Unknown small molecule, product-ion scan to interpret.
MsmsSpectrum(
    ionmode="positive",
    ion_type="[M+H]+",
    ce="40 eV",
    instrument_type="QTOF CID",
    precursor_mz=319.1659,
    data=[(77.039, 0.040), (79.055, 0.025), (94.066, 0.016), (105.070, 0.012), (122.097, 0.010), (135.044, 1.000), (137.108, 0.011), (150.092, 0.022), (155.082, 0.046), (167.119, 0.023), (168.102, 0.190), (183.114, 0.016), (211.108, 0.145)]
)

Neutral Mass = 318.1580
Precursor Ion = C17H23N2O4+
Fragments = 211.108 C10H15N2O3+; 168.102 C9H14NO2+; 155.082 C7H11N2O2+; 135.044 C8H7O2+; 77.039 C6H5+
Formula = C17H22N2O4
Rdbe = 8
Groups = amide; lactam; alcohol; piperidine; furan
Smiles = O=C(c1occ2c1CCC2)N1CCC2(CC1)CC(O)CNC2=O
